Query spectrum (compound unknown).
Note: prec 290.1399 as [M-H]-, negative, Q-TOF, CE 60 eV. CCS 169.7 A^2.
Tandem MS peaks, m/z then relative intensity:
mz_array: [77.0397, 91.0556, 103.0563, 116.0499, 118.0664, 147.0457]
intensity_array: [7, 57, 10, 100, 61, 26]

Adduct [M-H]- -> M = 290.1399 + 1.0073 = 291.1472 Da
Accurate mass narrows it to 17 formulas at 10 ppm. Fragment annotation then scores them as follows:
C16H21NO4 +0.4 ppm, 100%
C17H17N5 -4.2 ppm, 90%
C14H18FN5O -8.1 ppm, 100%
C12H17N7O2 +9.6 ppm, 100%
Fragments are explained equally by C16H21NO4 and C12H17N7O2; identified formula C16H21NO4 (+0.4 ppm, RDBE 7).
Fragment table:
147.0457 C9H7O2-, loss of C7H13NO2
118.0664 C8H8N-, loss of C8H12O4
116.0499 C8H6N-, loss of C8H14O4
103.0563 C8H7-, loss of C8H13NO4
91.0556 C7H7-, loss of C9H13NO4
77.0397 C6H5-, loss of C10H15NO4
Likely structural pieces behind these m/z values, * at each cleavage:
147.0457 *C(Cc1ccccc1)C(=O)O
118.0664 *NC(*)Cc1ccccc1
116.0499 *NC(*)Cc1ccccc1
103.0563 *C(*)Cc1ccccc1
This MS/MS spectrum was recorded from O=C(O)C(Cc1ccccc1)NC(=O)C1OC(C)CC1C, which has the formula C16H21NO4.
Alternative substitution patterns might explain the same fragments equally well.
